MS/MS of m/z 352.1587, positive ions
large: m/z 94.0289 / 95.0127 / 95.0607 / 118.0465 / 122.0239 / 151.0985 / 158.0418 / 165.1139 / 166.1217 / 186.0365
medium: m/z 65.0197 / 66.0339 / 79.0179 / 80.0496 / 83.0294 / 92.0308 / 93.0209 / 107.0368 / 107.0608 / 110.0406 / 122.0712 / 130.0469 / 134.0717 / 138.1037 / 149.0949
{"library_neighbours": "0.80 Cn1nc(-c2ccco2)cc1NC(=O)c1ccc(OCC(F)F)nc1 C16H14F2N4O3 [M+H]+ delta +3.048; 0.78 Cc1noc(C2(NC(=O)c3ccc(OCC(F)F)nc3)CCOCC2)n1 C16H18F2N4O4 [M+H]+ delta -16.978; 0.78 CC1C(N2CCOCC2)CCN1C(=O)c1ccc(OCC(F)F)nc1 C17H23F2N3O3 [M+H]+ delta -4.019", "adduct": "[M+H]+", "formula": "C16H19F2N5O2", "precursor_ion": "C16H20F2N5O2+", "fragments": "186.0365 C8H6F2NO2+, 158.0418 C7H6F2NO+, 122.0239 C6H4NO2+", "smiles": "Cc1cc(CNC(=O)c2ccc(OCC(F)F)nc2)nc(N(C)C)n1", "instrument": "Bruker timsTOF Pro 2", "collision_energy": "60 eV", "ccs": "193.2"}
